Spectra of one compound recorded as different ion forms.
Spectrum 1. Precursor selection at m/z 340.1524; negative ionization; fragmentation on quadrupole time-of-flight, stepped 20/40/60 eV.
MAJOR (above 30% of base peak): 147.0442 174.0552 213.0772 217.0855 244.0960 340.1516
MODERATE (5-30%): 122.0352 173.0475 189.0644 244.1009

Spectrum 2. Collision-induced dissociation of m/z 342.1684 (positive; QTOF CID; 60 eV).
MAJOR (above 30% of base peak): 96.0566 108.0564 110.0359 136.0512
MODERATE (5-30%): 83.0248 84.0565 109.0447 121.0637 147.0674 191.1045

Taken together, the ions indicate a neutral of 341.1597 from 340.1524 as [M-H]-, 341.1611 from 342.1684 as [M+H]+.
FORMULA: C16H19N7O2
FRAGMENTS: from the [M+H]+ precursor, 191.1045 C8H11N6+; 136.0512 C6H6N3O+; 108.0564 C5H6N3+; 96.0566 C4H6N3+; 84.0565 C3H6N3+
SMILES: COc1ccccc1NC(=O)c1c(C)n[nH]c1NCc1cnn(C)n1
